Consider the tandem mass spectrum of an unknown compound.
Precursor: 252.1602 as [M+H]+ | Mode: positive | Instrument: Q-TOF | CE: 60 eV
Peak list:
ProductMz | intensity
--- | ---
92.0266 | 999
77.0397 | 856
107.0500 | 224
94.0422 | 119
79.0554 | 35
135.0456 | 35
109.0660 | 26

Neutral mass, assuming [M+H]+: 252.1602 - 1.0073 = 251.1529 Da.
Mass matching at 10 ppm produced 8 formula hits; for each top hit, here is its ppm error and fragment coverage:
C14H21NO3 +3.1 ppm, 100%
C9H22ClN5O +6.5 ppm, 50%
C12H18FN5 -6.8 ppm, 98%
C8H22N5O2P +7.2 ppm, 49%
C7H18FN7O2 +9.2 ppm, 50%
A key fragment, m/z 135.0456, matches C8H7O2+ derived from C14H21NO3 and has no counterpart in C12H18FN5.
Highest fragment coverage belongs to C14H21NO3, which deviates by +3.1 ppm and has RDBE 5.
Annotated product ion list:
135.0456 C8H7O2+, loss of C6H15NO; methylenedioxybenzyl or methoxybenzoyl
107.0500 C7H7O+, loss of C7H15NO2
94.0422 C6H6O+, loss of C8H16NO2
92.0266 C6H4O+, loss of C8H18NO2
79.0554 C6H7+, loss of C8H15NO3
77.0397 C6H5+, loss of C8H17NO3; phenyl
Product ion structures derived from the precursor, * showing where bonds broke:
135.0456 *C(=O)c1cccc(OC)c1
107.0500 *c1cccc(OC)c1
94.0422 *Oc1cccc(*)c1
92.0266 *Oc1cccc(*)c1
The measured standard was N-(1-hydroxy-4-methylpentan-2-yl)-3-methoxybenzamide (C14H21NO3), SMILES COc1cccc(C(=O)NC(CO)CC(C)C)c1.
